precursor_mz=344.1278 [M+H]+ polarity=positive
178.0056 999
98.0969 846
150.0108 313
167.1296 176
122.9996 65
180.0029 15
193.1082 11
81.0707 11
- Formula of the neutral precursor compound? C17H18ClN5O
- Give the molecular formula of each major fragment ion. 178.0056 C9H5ClNO+; 167.1296 C8H15N4+; 150.0108 C8H5ClN+; 98.0969 C6H12N+
- Key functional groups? amide, benzene ring, indole, piperidine, aryl chloride
- What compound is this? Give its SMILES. O=C(c1[nH]c2ccccc2c1Cl)N1CCC(Cn2cncn2)CC1
- Proposed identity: 3-chloro-2-{4-[(1H-1,2,4-triazol-1-yl)methyl]piperidine-1-carbonyl}-1H-indole
- MS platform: Bruker timsTOF Pro 2
- Which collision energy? 40 eV
- Collision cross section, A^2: 181.8
